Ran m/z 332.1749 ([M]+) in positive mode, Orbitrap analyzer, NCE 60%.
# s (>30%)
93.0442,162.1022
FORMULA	C19H20N6
PRECURSOR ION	C19H20N6+
FRAGMENTS	162.1022 C9H12N3+; 93.0442 C5H5N2+
RDBE	13
